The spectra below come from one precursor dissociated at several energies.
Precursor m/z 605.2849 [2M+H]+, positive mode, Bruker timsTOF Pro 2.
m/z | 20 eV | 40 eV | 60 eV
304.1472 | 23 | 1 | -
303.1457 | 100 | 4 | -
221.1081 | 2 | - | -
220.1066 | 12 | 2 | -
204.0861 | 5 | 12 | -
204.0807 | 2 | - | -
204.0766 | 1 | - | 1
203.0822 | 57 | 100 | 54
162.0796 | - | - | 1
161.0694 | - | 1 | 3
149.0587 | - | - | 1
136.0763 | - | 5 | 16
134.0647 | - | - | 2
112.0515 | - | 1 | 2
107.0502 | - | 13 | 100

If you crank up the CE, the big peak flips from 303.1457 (C15H19N4O3+) to 107.0502 (C7H7O+).
Provide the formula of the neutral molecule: C15H18N4O3
Identify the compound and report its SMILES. COc1ccccc1C(NC(=O)NC1CC1)c1noc(C)n1
Known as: 3-cyclopropyl-1-[(2-methoxyphenyl)(5-methyl-1,2,4-oxadiazol-3-yl)methyl]urea
